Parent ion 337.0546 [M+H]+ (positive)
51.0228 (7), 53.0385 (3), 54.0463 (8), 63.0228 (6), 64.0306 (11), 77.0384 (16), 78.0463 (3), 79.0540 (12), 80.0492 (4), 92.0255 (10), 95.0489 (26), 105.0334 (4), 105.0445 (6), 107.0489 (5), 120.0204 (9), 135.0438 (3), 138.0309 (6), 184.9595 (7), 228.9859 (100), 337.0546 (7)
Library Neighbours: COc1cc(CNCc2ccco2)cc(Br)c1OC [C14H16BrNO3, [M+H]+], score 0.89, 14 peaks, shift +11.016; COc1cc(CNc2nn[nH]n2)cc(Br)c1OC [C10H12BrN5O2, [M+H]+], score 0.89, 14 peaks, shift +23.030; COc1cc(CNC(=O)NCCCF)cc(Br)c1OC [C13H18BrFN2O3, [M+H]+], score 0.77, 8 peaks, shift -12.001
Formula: C15H17BrN2O2
Smiles: c1cc(CNCc2cc(Br)c(OC)c(OC)c2)ccn1
Instrument: Orbitrap ID-X, MSn scans merged into one pseudo-MS2
Collision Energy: merged NCE 20/30/40/60
